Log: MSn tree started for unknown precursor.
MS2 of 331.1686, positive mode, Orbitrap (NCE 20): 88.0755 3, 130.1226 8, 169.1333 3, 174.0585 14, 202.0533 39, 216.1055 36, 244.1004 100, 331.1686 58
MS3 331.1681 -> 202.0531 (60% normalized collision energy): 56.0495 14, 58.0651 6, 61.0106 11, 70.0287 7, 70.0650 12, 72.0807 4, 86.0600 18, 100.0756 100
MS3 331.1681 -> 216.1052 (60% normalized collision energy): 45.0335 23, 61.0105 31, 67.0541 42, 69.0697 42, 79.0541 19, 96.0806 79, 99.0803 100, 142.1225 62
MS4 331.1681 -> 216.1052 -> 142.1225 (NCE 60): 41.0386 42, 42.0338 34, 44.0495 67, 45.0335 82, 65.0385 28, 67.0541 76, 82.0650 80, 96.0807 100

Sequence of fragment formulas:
C15H27N2O4S+ -(C7H15NO)-> C8H12NO3S+
C15H27N2O4S+ -(C5H9NO2)-> C10H18NO2S+ -(C2H2OS)-> C8H16NO+
Which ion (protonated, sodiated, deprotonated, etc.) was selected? [M+H]+. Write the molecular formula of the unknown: C15H26N2O4S. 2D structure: COC1CN(C(=O)CSCC(=O)N2CCOCC2)CCC1C.
